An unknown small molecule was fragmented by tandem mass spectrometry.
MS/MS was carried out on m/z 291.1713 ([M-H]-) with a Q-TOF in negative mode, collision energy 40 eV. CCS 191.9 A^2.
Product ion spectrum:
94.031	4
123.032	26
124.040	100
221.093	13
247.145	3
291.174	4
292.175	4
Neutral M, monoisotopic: 292.1787
Q: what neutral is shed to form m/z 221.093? C5H10
State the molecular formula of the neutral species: C16H24N2O3
How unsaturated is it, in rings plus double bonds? 6
Structure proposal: COC(=O)c1cc(C(=O)N2CC(C(C)C)C2C(C)C)c[nH]1
Can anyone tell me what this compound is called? methyl 4-[2,3-bis(propan-2-yl)azetidine-1-carbonyl]-1H-pyrrole-2-carboxylate
